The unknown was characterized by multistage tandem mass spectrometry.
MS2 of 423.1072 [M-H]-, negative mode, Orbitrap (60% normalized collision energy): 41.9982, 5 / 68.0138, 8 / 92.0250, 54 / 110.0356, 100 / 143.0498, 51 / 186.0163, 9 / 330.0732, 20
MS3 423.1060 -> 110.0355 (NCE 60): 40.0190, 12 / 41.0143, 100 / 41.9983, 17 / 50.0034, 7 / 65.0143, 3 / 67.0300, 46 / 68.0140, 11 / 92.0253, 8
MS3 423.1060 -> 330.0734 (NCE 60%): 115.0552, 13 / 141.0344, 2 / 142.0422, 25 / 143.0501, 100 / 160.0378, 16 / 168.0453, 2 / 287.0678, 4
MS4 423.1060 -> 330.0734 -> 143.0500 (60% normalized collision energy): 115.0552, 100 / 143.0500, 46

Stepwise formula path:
C22H14F3N4O2- -(C18H10F3NO)-> C4H4N3O-
{"formula": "C22H15F3N4O2", "smiles": "C(=O)(Nc1cccc(C(F)(F)F)c1)c1cccc2cc(Oc3ccnc(N)n3)ccc12"}
